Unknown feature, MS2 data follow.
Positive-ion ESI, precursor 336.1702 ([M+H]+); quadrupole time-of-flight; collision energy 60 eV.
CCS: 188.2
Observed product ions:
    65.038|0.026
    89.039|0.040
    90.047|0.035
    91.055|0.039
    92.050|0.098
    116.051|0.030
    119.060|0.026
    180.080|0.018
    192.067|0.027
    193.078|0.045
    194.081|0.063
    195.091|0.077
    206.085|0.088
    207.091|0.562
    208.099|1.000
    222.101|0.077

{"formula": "C20H21N3O2", "smiles": "O=C(O)C1CCCCN1Cc1ccc(-n2cnc3ccccc32)cc1"}
